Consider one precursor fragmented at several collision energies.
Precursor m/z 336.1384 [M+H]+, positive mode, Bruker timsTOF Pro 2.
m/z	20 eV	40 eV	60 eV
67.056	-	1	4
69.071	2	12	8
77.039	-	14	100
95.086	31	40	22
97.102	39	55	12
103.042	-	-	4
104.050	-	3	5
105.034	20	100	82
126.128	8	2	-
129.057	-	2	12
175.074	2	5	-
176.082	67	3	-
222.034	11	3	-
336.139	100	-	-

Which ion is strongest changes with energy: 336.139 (C16H22N3O3S+) at the low end, 77.039 (C6H5+) at the high end.
{"fragments": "222.034 C9H8N3O2S+, 176.082 C9H10N3O+, 97.102 C7H13+, 95.086 C7H11+, 77.039 C6H5+, 69.071 C5H9+", "formula": "C16H21N3O3S", "smiles": "O=S(=O)(CC1CCCCC1)NCc1noc(-c2ccccc2)n1", "name": "1-cyclohexyl-N-[(5-phenyl-1,2,4-oxadiazol-3-yl)methyl]methanesulfonamide"}
